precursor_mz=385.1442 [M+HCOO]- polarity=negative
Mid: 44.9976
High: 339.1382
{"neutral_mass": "340.1457", "candidate_formulas": "C16H24N2O4S (+0.9 ppm), C19H20F4O (+2.8 ppm), C18H26Cl2N2 (-3.8 ppm); 32 CHNOPSFCl formulas within 5 ppm", "formula": "C16H24N2O4S", "precursor_ion": "C17H25N2O6S-", "smiles": "C1CN(C(=O)CCc2ccc(S(=O)(=O)NCCC)cc2)CCO1", "instrument": "Orbitrap ID-X", "collision_energy": "20% (normalized)"}
